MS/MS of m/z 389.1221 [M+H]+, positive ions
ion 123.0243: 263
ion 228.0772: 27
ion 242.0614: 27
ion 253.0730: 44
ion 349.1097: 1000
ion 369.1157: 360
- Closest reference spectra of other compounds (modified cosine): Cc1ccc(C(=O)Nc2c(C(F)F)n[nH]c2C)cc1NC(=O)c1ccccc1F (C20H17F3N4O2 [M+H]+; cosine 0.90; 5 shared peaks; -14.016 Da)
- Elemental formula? C19H15F3N4O2
- Functional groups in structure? amide, benzene ring, pyrazole, aryl fluoride
- Give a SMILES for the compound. Cc1[nH]nc(C(F)F)c1NC(=O)c1cccc(NC(=O)c2ccc(F)cc2)c1
- Instrument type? Bruker timsTOF Pro 2
- Which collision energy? 20 eV
- Collision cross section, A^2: 198.8
